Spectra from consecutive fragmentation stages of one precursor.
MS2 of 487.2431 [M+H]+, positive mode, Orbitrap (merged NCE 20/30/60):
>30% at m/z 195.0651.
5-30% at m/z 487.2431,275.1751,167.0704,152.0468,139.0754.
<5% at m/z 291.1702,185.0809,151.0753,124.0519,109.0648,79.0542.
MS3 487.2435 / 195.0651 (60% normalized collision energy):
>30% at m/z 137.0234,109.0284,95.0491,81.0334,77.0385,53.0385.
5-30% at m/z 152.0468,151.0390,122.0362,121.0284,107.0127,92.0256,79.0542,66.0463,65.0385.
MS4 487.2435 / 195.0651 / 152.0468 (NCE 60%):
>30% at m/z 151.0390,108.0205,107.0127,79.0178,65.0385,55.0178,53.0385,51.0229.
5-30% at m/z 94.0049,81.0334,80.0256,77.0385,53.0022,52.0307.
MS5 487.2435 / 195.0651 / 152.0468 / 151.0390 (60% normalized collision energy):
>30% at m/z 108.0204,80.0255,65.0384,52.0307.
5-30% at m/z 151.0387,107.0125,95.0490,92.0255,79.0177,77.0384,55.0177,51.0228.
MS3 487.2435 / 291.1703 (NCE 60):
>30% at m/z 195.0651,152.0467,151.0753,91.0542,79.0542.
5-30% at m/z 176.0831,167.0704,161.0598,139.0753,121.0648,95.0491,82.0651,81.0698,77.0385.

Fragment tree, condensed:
C26H35N2O7+, minus C16H24N2O3 gives C10H11O4+, minus C2H3O gives C8H8O3+, minus H gives C8H7O3+
C26H35N2O7+, minus C10H12O4 gives C16H23N2O3+
1. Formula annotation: C26H34N2O7
2. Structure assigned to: N-[(3,5-DIMETHOXYPHENYL)METHYL]-4-METHYL-1-(3,4,5-TRIMETHOXYBENZOYL)PIPERIDINE-4-CARBOXAMIDE
3. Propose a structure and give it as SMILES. COc1cc(CNC(=O)C2(C)CCN(C(=O)c3cc(OC)c(OC)c(OC)c3)CC2)cc(OC)c1
